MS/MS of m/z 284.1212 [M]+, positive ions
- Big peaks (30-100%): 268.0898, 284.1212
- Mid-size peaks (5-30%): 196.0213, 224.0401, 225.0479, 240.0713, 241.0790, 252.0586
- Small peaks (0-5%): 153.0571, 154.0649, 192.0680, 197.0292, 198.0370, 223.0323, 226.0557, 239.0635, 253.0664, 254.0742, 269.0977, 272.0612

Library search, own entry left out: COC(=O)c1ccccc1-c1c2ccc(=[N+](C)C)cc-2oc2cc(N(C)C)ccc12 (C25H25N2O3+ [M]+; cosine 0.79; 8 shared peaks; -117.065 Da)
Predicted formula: C16H18N3S+
What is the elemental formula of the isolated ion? C16H18N3S+
Which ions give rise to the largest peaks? 268.0898 C15H14N3S+; 241.0790 C14H13N2S+; 240.0713 C14H12N2S+; 225.0479 C13H9N2S+; 224.0401 C13H8N2S+
Compound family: Organoheterocyclic compounds > Benzothiazines
Resolved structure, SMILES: CN(C)c1ccc2nc3ccc(=[N+](C)C)cc-3sc2c1
Which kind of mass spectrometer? Orbitrap ID-X, MSn scans merged into one pseudo-MS2
Collision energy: NCE 20/40/60 merged
